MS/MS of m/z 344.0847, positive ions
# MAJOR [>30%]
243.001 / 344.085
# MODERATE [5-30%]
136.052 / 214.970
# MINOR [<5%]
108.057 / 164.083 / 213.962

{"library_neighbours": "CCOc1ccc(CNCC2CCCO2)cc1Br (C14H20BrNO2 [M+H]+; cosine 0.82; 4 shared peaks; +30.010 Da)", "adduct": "[M+H]+", "formula": "C15H22BrNO3", "fragments": "243.001 C10H12BrO2+; 214.970 C8H8BrO2+; 164.083 C10H12O2+", "smiles": "CCOc1c(CNCC2CCCO2)cc(Br)cc1OC", "instrument": "Orbitrap ID-X", "collision_energy": "NCE 20"}
